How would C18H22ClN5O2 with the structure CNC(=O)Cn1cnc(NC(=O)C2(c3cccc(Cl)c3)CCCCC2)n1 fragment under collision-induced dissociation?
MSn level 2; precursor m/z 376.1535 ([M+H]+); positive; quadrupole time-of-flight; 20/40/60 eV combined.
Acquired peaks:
# Product m/z;abundance
70.040;2
79.054;2
81.070;11
85.051;5
89.039;2
97.051;20
115.055;2
116.062;3
125.016;80
151.031;8
156.088;15
166.073;5
193.078;14
376.154;100
Collision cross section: 197.0
